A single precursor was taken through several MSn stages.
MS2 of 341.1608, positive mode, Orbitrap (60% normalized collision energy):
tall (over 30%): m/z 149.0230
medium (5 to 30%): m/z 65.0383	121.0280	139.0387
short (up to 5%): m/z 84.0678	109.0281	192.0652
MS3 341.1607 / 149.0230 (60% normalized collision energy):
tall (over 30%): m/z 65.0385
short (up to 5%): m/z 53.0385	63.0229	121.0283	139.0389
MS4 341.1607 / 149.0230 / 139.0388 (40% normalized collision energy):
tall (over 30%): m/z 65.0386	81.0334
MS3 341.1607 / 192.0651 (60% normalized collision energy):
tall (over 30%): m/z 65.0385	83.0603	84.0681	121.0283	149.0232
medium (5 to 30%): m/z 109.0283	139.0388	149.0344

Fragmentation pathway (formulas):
C18H21N4O3+, minus C10H16N4 gives C8H5O3+
C18H21N4O3+, minus C8H11N3 gives C10H10NO3+
1. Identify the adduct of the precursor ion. [M+H]+
2. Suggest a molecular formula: C18H20N4O3
3. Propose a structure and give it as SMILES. Cc1cnc(CN2CCN(C(=O)c3ccc4c(c3)OCO4)CC2)nc1
